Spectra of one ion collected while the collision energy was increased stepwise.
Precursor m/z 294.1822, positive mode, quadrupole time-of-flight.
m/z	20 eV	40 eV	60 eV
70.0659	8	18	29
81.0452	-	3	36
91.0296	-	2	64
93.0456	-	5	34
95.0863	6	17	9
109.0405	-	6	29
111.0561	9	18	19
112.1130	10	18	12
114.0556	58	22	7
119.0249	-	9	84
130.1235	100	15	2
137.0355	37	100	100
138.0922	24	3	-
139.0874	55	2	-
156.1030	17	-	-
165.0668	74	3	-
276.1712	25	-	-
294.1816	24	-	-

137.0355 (C6H5N2O2+) becomes the base peak at high energy, while 130.1235 (C7H16NO+) holds that role at low energy.
Precursor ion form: [M+H]+. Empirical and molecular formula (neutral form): C15H23N3O3. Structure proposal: CCOc1ncccc1NC(=O)N1CCCC1CC(C)O.
